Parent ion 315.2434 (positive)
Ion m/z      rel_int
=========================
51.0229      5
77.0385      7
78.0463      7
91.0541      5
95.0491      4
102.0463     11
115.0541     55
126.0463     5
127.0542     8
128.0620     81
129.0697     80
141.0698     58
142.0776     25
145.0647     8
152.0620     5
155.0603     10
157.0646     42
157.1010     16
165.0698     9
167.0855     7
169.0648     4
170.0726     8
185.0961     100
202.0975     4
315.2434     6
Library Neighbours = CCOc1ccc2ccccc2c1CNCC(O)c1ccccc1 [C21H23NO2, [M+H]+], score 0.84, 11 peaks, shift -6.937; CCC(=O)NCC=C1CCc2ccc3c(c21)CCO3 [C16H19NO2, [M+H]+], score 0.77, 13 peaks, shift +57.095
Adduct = [M+H]+
Candidate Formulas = C20H30N2O (+1.0 ppm), C10H28F2N8O (+2.3 ppm), C17H31FN2O2 (-2.7 ppm), C18H35O2P (-4.3 ppm), C19H35ClO (-4.8 ppm)
Formula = C20H30N2O
Smiles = CCOc1ccc2ccccc2c1CNCCCN(CC)CC
Instrument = Orbitrap ID-X, MSn scans merged into one pseudo-MS2
Collision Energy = merged NCE 20/30/40/60
